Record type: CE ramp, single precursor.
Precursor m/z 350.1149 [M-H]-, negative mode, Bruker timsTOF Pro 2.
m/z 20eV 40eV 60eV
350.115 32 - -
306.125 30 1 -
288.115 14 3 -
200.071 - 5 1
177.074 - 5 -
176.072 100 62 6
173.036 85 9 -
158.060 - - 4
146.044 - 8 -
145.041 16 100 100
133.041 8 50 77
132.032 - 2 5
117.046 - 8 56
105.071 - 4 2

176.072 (C10H10NO2-) dominates at low energy and 145.041 (C8H5N2O-) at high energy.
Fragments	306.125 C18H16N3O2-; 288.115 C18H14N3O-; 176.072 C10H10NO2-; 173.036 C9H5N2O2-; 145.041 C8H5N2O-; 133.041 C7H5N2O-; 117.046 C7H5N2-
Formula	C19H17N3O4
Smiles	O=C(O)C1Cc2ccccc2CN1C(=O)Cn1c(=O)[nH]c2ccccc21
